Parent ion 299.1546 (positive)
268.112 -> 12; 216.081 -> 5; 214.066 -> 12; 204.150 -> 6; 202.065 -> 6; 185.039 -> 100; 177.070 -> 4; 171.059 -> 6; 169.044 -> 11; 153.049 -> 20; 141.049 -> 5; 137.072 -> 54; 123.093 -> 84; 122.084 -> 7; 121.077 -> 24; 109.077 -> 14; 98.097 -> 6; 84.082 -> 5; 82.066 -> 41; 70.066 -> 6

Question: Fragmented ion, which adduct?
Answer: [M+H]+
Question: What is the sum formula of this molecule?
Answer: C13H22N4O2S
Question: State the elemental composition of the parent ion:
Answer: C13H23N4O2S+
Question: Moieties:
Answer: secondary amine, sulfonamide, pyrrolidine, imidazole
Question: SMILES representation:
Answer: CNCC1CCCN1S(=O)(=O)c1cn2c(n1)CCCC2
Question: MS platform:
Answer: Bruker timsTOF Pro 2
Question: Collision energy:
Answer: 40 eV
